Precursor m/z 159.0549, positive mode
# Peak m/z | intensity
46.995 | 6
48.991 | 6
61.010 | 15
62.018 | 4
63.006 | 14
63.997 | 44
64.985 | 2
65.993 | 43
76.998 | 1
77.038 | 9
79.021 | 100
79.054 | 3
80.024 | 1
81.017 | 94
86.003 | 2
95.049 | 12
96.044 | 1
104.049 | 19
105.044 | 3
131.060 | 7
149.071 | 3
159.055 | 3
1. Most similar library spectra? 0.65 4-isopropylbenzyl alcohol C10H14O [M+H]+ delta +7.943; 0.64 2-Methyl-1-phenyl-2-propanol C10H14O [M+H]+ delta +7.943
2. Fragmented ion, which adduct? [M+H-H2O]+
3. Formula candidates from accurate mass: C9H8N2O2 (-2.2 ppm), C4H9ClN6 (+2.6 ppm)
4. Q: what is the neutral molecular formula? C9H8N2O2
5. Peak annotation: 131.060 C8H7N2+
6. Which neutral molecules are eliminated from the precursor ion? CO (carbon monoxide) to 131.060
7. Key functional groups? carboxylic acid; pyridine; imidazole
8. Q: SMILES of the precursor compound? c1(C)ccn2cnc(C(=O)O)c2c1
9. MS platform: Orbitrap ID-X
10. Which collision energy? NCE 45
